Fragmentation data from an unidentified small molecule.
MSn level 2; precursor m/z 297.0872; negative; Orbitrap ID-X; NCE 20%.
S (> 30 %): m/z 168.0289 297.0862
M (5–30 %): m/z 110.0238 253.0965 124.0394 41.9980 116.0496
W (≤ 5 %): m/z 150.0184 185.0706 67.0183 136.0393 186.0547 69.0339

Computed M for [M-H]-: 297.0872 + 1.0073 = 298.0945
For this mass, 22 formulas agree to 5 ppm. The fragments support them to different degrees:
C10H15N6O3P +0.5 ppm, 37%
C9H11FN8O3 +2.2 ppm, 37%
C14H16F2N2OS -2.2 ppm, 68%
C16H14N2O4 -3.0 ppm, 100%
C8H16ClFN6O3 -3.9 ppm, 40%
Since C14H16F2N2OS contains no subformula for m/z 110.0238, and C16H14N2O4 yields C5H4NO2-, the latter is preferred.
The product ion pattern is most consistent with C16H14N2O4 (mass error -3.0 ppm, RDBE 11).
Peak-by-peak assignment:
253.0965 C15H13N2O2-, loss of carbon dioxide (CO2)
168.0289 C7H6NO4-, loss of C9H7N
124.0394 C6H6NO2-, loss of C10H7NO2
110.0238 C5H4NO2-, loss of C11H9NO2
41.9980 CNO-, loss of C15H13NO3; cyanate
Here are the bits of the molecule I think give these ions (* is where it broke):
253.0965 *C(Cc1c[nH]c2ccccc12)NC(=O)c1ccco1
168.0289 *C(NC(=O)c1ccco1)C(=O)O
124.0394 *C(*)NC(=O)c1ccco1
110.0238 *NC(=O)c1ccco1
In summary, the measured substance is O=C(NC(Cc1c[nH]c2ccccc12)C(=O)O)c1ccco1, of composition C16H14N2O4.
